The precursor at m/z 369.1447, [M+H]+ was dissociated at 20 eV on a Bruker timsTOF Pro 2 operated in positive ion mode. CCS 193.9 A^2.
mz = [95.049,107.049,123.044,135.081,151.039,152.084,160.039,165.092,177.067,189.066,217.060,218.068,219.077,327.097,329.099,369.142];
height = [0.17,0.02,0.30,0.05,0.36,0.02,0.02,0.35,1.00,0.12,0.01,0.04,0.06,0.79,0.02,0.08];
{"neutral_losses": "C3H6 (propene) to 327.097", "formula": "C20H20N2O5", "rdbe": "12", "smiles": "CCCOc1ccccc1OCC(=O)Nc1ccc2c(c1)C(=O)N(C)C2=O"}
